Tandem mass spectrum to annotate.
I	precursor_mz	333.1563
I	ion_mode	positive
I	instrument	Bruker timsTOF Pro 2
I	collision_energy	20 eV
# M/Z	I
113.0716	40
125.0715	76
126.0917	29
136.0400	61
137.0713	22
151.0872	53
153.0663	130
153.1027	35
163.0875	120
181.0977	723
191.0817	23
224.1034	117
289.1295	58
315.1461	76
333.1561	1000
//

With [M+H]+ as the ion type, we get M = 333.1563 - 1.0073 = 332.1490.
Candidate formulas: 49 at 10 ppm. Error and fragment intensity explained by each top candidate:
C16H20N4O4 +1.7 ppm, 100%
C13H21FN4O5 -1.7 ppm, 90%
C11H21ClN8O2 +4.3 ppm, 99%
C10H21N8O3P +4.8 ppm, 100%
Equal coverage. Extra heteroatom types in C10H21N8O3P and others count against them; C16H20N4O4 stands (+1.7 ppm, RDBE 9).
Fragment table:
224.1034 C10H14N3O3+, loss of C6H7NO
181.0977 C9H13N2O2+, loss of C7H8N2O2
163.0875 C9H11N2O+, loss of C7H10N2O3
153.0663 C7H9N2O2+, loss of C9H12N2O2
125.0715 C6H9N2O+, loss of C10H12N2O3
Confirmed: CCn1cc(OC2COCC2NC(=O)c2cc(C3CC3)on2)cn1 (C16H20N4O4).
Closely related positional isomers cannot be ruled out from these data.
